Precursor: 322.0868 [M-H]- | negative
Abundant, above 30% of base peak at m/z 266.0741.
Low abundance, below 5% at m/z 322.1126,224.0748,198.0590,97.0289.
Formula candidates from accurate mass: C8H16F3N3O7 (+0.1 ppm), C17H14ClN5 (+0.9 ppm), C11H18FN3O5S (-3.2 ppm), C15H18FN3S2 (+4.5 ppm); 35 CHNOPSFCl formulas within 5 ppm. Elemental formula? C17H14ClN5. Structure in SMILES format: Cc1ccc(C2C=C(c3ccc(Cl)cc3)Nc3nnnn32)cc1. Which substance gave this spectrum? 5-(4-chlorophenyl)-7-(4-methylphenyl)-4,7-dihydrotetraazolo[1,5-a]pyrimidine. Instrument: Orbitrap ID-X. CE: NCE 20%.
